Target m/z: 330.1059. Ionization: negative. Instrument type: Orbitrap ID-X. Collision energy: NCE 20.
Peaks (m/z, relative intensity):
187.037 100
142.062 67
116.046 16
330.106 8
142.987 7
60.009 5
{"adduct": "[M-H]-", "neutral_mass": "331.1137", "formula": "C12H21N5O2S2", "rdbe": "5", "class": "Azoles / Thiazoles", "name": "Axid Ar", "smiles": "c1(CN(C)C)nc(CSCCNC(=C[N+](=O)[O-])NC)cs1"}
